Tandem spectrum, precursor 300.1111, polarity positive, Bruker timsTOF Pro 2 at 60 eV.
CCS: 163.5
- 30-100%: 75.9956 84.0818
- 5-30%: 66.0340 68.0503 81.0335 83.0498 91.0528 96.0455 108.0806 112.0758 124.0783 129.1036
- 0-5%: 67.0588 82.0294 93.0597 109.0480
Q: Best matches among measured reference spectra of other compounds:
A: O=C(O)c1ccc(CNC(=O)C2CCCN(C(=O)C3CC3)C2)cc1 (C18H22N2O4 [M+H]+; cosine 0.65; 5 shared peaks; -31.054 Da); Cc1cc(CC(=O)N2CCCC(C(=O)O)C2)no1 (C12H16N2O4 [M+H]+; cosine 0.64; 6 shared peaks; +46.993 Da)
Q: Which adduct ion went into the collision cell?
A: [M+H]+
Q: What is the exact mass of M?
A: 299.1037
Q: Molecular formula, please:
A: C13H18ClN3O3
Q: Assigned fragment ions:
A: 84.0818 C5H10N+, 83.0498 C5H7O+, 75.9956 C2H3ClN+
Q: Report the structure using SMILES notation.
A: Cc1noc(Cl)c1CCC(=O)N1CC(C)C(C(N)=O)C1
